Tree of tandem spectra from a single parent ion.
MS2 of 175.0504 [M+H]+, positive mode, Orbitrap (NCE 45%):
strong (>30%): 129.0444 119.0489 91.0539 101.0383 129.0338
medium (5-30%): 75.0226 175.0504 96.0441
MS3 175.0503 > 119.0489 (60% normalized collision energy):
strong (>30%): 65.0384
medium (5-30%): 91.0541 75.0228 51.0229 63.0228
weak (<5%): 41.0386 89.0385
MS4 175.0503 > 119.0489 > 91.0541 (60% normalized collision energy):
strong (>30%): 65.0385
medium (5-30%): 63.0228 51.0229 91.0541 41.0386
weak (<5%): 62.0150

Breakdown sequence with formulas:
C9H7N2O2+ -(CN2O)-> C8H7O+ -(CO)-> C7H7+
Q: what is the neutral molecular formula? C9H6N2O2. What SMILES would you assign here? O=C(O)c1cc2ccccc2nn1. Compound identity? cinnoline-3-carboxylic acid.
